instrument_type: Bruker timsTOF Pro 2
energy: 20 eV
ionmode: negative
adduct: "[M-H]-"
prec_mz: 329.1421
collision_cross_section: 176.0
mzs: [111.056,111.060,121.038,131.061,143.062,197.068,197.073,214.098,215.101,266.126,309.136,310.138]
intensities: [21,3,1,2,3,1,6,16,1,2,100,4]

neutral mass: 330.1492
formula: C17H19FN4O2
smiles: NC(=O)C1CC(F)CN1C(=O)CCc1cnn(-c2ccccc2)c1
